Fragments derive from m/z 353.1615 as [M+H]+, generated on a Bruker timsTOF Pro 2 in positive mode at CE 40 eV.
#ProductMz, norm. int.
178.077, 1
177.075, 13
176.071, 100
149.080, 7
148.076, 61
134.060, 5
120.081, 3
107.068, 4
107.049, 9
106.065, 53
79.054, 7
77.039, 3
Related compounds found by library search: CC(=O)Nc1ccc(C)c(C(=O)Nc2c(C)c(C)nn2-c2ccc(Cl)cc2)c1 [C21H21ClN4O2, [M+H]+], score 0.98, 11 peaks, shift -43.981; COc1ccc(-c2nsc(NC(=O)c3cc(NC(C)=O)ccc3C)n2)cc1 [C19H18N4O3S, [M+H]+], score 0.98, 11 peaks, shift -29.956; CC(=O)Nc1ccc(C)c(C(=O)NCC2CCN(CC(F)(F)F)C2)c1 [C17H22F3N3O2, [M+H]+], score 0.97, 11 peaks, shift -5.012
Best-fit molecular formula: C19H20N4O3
Q: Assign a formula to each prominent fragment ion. 176.071 C10H10NO2+, 148.076 C9H10NO+, 134.060 C8H8NO+, 120.081 C8H10N+, 106.065 C7H8N+
Top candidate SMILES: CC(=O)Nc1ccc(C)c(C(=O)Nc2[nH]nc(-c3ccc(C)o3)c2C)c1
Which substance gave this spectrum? 5-acetamido-2-methyl-N-[4-methyl-3-(5-methylfuran-2-yl)-1H-pyrazol-5-yl]benzamide
